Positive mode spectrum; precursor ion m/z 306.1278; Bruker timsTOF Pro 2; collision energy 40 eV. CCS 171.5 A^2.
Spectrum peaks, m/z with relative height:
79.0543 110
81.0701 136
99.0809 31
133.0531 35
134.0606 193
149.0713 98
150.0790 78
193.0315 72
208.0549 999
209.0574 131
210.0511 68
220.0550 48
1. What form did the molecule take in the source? [M+H]+
2. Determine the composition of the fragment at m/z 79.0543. C6H7+
3. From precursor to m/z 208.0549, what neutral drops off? C6H10O
4. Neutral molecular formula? C15H19N3O2S
5. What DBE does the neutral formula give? 8
6. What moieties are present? methoxy, thioether, benzene ring
7. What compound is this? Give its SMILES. COc1ccc(-c2nc(SCC3CCCCO3)n[nH]2)cc1
